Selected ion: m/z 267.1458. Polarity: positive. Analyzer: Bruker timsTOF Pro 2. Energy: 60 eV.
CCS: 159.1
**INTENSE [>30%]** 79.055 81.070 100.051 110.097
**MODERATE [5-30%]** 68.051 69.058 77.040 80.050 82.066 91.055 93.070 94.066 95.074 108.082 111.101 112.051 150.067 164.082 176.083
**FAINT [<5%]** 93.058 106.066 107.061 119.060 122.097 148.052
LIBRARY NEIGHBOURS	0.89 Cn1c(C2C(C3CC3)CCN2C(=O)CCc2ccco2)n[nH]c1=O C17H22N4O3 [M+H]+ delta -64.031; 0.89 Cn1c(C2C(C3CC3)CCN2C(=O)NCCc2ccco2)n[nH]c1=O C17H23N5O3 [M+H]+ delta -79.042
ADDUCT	[M+H]+
CANDIDATE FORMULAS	C12H18N4O3 (+2.4 ppm), C11H23ClN2O3 (-4.5 ppm), C12H18F4N2 (-7.8 ppm); 11 CHNOPSFCl formulas within 10 ppm
FORMULA	C12H18N4O3
NAME	3-[3-cyclopropyl-1-(2-hydroxyacetyl)pyrrolidin-2-yl]-4-methyl-4,5-dihydro-1H-1,2,4-triazol-5-one
SMILES	Cn1c(C2C(C3CC3)CCN2C(=O)CO)n[nH]c1=O
